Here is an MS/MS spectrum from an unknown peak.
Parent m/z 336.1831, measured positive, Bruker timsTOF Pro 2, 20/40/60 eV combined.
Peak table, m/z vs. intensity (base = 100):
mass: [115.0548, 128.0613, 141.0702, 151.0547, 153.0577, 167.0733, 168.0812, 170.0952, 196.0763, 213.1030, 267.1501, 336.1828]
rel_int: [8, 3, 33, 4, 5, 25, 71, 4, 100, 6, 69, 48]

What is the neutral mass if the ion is [M+H]+? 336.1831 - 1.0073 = 335.1758 Da.
Note: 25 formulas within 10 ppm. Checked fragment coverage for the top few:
C16H22FN5O2 +0.2 ppm, 66%
C11H23ClFN9 +2.8 ppm, 75%
C19H21N5O +3.6 ppm, 98%
Most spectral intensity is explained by C19H21N5O; it sits at +3.6 ppm with RDBE 12.
Top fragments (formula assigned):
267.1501 C17H19N2O+, loss of C2H3N3
213.1030 C13H13N2O+, loss of C6H9N3
196.0763 C13H10NO+, loss of C6H12N4
168.0812 C12H10N+, loss of C7H12N4O
167.0733 C12H9N+, loss of C7H13N4O
Here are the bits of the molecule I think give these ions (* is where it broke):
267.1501 *C(C)C(C)NC(=O)c1ccc(-c2ccccc2)nc1C
213.1030 *NC(=O)c1ccc(-c2ccccc2)nc1C
196.0763 *C(=O)c1ccc(-c2ccccc2)nc1C
168.0812 *c1ccc(-c2ccccc2)nc1C
Structure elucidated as Cc1nc(-c2ccccc2)ccc1C(=O)NC(C)C(C)n1cncn1; its formula is C19H21N5O.
